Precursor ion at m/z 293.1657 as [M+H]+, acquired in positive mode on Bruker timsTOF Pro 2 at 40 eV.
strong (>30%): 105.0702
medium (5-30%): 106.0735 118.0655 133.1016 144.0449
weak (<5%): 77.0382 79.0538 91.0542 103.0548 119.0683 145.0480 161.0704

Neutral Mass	292.1576
Precursor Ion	C19H21N2O+
Fragments	144.0449 C9H6NO+, 133.1016 C10H13+, 118.0655 C8H8N+, 105.0702 C8H9+
Formula	C19H20N2O
Smiles	c1cc(C(CC)NC(=O)c2c[nH]c3ccccc23)ccc1C
